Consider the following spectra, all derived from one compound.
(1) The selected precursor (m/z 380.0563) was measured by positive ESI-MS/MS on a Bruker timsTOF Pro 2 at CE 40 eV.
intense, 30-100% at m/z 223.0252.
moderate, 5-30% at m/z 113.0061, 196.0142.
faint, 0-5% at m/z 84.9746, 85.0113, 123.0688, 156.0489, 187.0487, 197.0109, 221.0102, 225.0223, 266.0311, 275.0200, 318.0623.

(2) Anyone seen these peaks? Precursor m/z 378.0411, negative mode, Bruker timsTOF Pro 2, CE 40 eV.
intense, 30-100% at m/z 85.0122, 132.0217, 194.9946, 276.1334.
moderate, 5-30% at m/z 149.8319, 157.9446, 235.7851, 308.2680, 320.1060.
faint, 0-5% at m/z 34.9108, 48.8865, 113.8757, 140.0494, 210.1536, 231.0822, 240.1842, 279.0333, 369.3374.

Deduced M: 379.0490 from 380.0563 as [M+H]+; 379.0484 from 378.0411 as [M-H]-.
1. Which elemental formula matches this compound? C13H13ClF3N5OS
2. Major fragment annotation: from the [M+H]+ precursor, 223.0252 C8H7ClF3N2+
3. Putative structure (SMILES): CCc1nnsc1C(=O)NCCNc1ncc(C(F)(F)F)cc1Cl
